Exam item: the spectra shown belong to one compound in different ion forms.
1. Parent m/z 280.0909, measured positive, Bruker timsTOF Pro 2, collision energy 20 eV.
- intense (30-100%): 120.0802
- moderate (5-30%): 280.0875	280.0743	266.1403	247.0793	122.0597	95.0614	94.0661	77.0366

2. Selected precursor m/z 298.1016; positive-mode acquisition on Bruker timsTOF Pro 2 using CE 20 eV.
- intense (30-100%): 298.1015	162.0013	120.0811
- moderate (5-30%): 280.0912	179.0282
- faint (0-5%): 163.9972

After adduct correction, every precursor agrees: 297.0942 from 280.0909 as [M+H-H2O]+, 297.0943 from 298.1016 as [M+H]+.
Give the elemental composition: C16H15N3OS
Write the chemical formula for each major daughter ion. from the [M+H]+ precursor, 280.0912 C16H14N3S+, 179.0282 C8H7N2OS+, 162.0013 C8H4NOS+, 120.0811 C8H10N+
Proposed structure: CCC(NC(=O)c1ccc2ncsc2c1)c1ccccn1
Proposed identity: N-[(1S)-1-(pyridin-2-yl)propyl]-1,3-benzothiazole-6-carboxamide
